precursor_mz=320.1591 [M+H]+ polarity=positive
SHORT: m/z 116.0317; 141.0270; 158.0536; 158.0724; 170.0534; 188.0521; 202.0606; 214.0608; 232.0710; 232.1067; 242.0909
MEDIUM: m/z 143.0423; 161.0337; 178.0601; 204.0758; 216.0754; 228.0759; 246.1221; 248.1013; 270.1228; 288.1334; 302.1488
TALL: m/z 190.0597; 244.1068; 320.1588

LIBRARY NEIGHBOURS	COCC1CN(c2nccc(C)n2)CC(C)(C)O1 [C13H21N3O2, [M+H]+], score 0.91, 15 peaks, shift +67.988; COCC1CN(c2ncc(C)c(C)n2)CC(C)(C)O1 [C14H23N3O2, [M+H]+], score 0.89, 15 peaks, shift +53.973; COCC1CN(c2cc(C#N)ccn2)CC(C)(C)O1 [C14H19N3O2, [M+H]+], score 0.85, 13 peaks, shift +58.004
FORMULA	C14H20F3N3O2
FRAGMENTS	248.1013 C10H13F3N3O+, 244.1068 C11H13F3N3+, 190.0597 C7H7F3N3+
GROUPS	methoxy; morpholine; pyrimidine; trifluoromethyl
SMILES	COCC1CN(c2nc(C)cc(C(F)(F)F)n2)CC(C)(C)O1
INSTRUMENT	Bruker timsTOF Pro 2
COLLISION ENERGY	stepped 20/40/60 eV
CCS	166.9
